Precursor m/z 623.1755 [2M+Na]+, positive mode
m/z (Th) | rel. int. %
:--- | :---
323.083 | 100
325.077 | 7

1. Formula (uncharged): C16H16N2O2S
2. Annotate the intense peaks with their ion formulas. 323.083 C16H16N2NaO2S+
3. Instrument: Bruker timsTOF Pro 2
4. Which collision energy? 20 eV
5. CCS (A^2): 243.8
